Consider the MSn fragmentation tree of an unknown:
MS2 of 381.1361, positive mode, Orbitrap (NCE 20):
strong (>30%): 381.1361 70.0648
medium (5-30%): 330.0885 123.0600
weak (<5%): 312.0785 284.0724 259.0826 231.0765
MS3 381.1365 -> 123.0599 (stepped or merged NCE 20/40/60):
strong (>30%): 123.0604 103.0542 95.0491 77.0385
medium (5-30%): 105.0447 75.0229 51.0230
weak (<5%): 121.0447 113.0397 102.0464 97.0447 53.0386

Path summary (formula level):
C20H18FN4O3+ -(C12H10N4O3)-> C8H8F+
Question: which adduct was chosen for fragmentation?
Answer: [M+H]+
Question: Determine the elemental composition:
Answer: C20H17FN4O3
Question: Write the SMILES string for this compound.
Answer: O=C1c2cc3nnn(CCc4cccc(F)c4)c(=O)c3cc2OCN1C1CC1
Question: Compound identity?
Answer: Tulrampator
